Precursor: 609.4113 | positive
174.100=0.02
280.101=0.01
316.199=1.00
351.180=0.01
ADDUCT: [2M+Na]+
FORMULA: C16H27N3O2
PRECURSOR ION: C32H54N6NaO4+
FRAGMENTS: 316.199 C16H27N3NaO2+
SMILES: Cn1ncc2c1CCCN(C(=O)CC(O)CC(C)(C)C)C2
INSTRUMENT: Bruker timsTOF Pro 2
COLLISION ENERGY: 40 eV
CCS: 248.1
